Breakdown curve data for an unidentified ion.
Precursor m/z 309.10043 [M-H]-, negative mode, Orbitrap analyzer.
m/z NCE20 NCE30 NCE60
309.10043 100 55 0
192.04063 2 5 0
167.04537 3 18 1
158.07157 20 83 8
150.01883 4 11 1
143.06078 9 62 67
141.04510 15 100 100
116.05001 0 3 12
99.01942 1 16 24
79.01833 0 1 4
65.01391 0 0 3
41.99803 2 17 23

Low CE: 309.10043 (C16H13N4O3-) most intense. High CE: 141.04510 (C9H5N2-) most intense.
Question: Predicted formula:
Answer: C16H14N4O3
Question: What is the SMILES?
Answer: O=C(CNC(=O)c1ccco1)NN=Cc1c[nH]c2ccccc12
